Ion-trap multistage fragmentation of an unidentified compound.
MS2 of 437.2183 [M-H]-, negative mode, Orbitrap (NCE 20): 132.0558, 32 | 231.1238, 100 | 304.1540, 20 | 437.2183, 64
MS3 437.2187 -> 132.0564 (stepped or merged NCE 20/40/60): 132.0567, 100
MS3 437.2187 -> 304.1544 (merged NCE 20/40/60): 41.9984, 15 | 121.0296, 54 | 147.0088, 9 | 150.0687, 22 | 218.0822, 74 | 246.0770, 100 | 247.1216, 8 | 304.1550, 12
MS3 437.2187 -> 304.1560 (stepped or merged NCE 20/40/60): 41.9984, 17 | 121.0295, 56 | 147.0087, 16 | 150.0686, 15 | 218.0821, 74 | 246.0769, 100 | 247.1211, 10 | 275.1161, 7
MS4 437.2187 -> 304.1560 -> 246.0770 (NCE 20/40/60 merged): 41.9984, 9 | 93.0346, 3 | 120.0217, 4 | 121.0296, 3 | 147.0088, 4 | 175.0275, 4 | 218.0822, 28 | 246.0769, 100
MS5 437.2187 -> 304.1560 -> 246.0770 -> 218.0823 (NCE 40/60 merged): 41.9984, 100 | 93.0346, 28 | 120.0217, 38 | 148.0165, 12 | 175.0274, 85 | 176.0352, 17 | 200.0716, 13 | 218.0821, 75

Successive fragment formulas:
C24H29N4O4- -(C17H23NO4)-> C7H6N3-
C24H29N4O4- -(C7H7N3)-> C17H22NO4- -(C4H10)-> C13H12NO4- -(CO)-> C12H12NO3-
Q: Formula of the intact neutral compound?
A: C24H30N4O4
Q: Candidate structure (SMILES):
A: CCCC(NC(=O)Cc1ccc(OCC)c(OCC)c1)C(=O)Nc1nc2ccccc2[nH]1
Q: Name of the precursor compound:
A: N-(1H-1,3-BENZODIAZOL-2-YL)-2-[2-(3,4-DIETHOXYPHENYL)ACETAMIDO]PENTANAMIDE
